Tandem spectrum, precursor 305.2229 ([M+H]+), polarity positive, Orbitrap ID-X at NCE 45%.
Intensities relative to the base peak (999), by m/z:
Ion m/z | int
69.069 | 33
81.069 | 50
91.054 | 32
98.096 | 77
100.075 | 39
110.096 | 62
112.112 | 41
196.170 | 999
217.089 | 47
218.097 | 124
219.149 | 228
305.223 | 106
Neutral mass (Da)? 304.2151
Precursor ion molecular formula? C18H29N2O2+
Which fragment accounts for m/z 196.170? C12H22NO+
What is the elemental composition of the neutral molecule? C18H28N2O2
Determine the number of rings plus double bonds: 6
Substructures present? tertiary amine, pyridine, piperidine
Assigned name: 3-methyl-4-({1-[(oxan-3-yl)methyl]piperidin-4-yl}methoxy)pyridine
SMILES: Cc1cnccc1OCC1CCN(CC2CCCOC2)CC1
